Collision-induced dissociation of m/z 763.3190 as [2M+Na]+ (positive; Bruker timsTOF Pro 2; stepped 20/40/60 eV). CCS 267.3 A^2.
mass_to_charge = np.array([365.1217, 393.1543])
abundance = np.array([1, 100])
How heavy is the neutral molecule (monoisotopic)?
370.1641
Q: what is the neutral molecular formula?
C19H22N4O4
Give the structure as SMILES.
CCOC(=O)N1CCc2nn(CC(=O)NCc3ccccc3)c(=O)cc2C1
